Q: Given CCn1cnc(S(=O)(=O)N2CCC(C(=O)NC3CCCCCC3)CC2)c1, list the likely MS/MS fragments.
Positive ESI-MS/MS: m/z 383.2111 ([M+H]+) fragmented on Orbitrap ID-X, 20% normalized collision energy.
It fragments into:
Ion m/z:
242.0959 257.1649 270.0909 287.1172 383.2109
Relative:
3 4 12 2 100
